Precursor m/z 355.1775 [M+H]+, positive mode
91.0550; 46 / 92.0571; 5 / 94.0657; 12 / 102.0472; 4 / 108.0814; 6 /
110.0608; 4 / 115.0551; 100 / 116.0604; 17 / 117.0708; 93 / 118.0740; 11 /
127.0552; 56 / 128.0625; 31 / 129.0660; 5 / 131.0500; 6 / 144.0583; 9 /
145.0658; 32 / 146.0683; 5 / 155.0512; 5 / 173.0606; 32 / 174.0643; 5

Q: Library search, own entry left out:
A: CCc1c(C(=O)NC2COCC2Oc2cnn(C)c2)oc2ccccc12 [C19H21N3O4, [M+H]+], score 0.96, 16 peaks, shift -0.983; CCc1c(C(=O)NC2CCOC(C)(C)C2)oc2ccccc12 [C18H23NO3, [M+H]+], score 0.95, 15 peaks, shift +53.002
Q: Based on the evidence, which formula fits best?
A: C19H22N4O3
Q: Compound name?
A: 4-[(3S,4S)-1-(3-ethyl-1-benzofuran-2-carbonyl)-4-methoxypyrrolidin-3-yl]-1-methyl-1H-1,2,3-triazole
Q: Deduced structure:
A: O(C)C1CN(C(=O)c2oc3ccccc3c2CC)CC1c1cn(C)nn1
Q: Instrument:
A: Bruker timsTOF Pro 2
Q: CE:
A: 60 eV
Q: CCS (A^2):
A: 185.2
